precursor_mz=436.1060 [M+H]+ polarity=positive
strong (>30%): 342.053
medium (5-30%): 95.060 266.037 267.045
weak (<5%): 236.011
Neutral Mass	435.0986
Formula	C23H18ClN3O4
Name	Mcl1-IN-1
Smiles	O=C(O)COc1ccccc1C(Nc1ccccn1)c1cc(Cl)c2cccnc2c1O
Instrument	Orbitrap ID-X
Collision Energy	NCE 20
